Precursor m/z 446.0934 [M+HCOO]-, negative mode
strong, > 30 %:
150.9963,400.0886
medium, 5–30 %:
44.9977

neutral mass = 401.0965
formula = C20H20ClN3O2S
fragments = 400.0886 C20H19ClN3O2S-; 150.9963 C8H4ClO-
smiles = c1(=O)c2sccc2ncn1CCNC(=O)C1(c2ccc(Cl)cc2)CCCC1
instrument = Orbitrap ID-X
collision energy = NCE 15/20/60 merged
